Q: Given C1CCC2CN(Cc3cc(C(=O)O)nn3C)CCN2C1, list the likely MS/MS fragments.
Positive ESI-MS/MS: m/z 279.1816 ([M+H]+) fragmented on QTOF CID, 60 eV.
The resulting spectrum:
strong (>30%): 98.0971 111.0322 139.0512
medium (5-30%): 82.0655 84.0808 95.0615 96.0812 97.0292 110.0971 121.0408 139.1232
weak (<5%): 69.0343 70.0660 79.0187 83.0613 83.0739 94.0658 138.1164
